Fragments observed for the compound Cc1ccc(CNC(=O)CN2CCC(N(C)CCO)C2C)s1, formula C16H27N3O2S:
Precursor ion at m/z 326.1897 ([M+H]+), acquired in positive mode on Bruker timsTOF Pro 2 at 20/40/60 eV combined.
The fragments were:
strong (>30%): 111.0266 [C6H7S+] 251.1218 [C13H19N2OS+] 326.1903 [C16H28N3O2S+]
medium (5-30%): 77.0387 [C6H5+] 96.0810 [C6H10N+] 113.0225 141.1028 [C7H13N2O+]
weak (<5%): 78.0460 [C6H6+] 153.1028 [C8H13N2O+] 171.1500 [C9H19N2O+] 253.1200
